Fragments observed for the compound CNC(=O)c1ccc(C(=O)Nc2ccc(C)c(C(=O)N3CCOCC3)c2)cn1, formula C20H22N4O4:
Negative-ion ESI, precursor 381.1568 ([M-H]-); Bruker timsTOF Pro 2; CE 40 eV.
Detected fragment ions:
78.035:6 109.042:3 117.047:2 132.046:8 135.057:100 176.035:14 324.137:12 381.159:19
Ion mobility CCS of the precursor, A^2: 200.0
